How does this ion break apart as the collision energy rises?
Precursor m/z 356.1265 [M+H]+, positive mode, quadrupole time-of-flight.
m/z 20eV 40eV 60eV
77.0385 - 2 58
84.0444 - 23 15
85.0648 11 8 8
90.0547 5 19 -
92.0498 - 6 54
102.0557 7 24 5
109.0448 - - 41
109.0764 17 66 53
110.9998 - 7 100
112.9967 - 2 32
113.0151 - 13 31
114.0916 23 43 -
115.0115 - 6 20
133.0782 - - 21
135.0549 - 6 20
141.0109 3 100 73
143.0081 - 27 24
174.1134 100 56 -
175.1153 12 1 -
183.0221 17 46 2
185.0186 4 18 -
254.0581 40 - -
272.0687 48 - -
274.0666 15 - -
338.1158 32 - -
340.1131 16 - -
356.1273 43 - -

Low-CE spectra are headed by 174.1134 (C8H16NO3+); high-CE spectra are headed by 110.9998 (C6H4Cl+).
Which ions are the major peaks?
338.1158 C17H21ClNO4+; 272.0687 C12H15ClNO4+; 254.0581 C12H13ClNO3+; 174.1134 C8H16NO3+; 141.0109 C7H6ClO+; 114.0916 C6H12NO+; 113.0151 C6H6Cl+; 110.9998 C6H4Cl+
Best-fit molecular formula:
C17H22ClNO5
What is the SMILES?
O=C(O)CCN(C(=O)CCOc1ccc(Cl)cc1)C1CCOCC1
